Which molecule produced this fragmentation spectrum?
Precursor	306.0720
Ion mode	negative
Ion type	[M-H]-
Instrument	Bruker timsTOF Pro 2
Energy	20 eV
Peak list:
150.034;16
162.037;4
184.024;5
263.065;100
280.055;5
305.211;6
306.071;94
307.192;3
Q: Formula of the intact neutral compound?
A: C14H14FN3O2S
Q: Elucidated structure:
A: NC(=O)NC(=O)CN(Cc1cccs1)c1ccc(F)cc1
